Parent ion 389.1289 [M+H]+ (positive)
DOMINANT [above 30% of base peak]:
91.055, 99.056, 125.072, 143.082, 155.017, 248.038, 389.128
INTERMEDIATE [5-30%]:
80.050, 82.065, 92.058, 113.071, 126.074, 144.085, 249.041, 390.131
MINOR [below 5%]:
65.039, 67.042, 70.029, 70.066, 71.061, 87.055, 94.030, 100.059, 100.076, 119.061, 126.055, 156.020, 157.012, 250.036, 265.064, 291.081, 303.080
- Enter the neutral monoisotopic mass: 388.1205
- What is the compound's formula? C18H20N4O4S
- Can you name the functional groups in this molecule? amide, urea, benzene ring
- Identify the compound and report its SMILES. Cc1ccc(S(=O)(=O)n2ccc(C(=O)N3CC(N4CCNC4=O)C3)c2)cc1
- Instrument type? Bruker timsTOF Pro 2
- Collision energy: 20/40/60 eV combined
- Collision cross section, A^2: 194.5
